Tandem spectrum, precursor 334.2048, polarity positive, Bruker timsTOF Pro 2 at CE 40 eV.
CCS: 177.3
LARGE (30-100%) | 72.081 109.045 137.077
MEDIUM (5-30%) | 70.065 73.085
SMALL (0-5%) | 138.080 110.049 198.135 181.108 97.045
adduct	[M+H]+
formula	C17H24FN5O
groups	tertiary amine; urea; benzene ring; pyrazole; aryl fluoride
smiles	N(C)(C)CCn1ccc(NC(=O)NC(C)(C)c2cccc(F)c2)n1
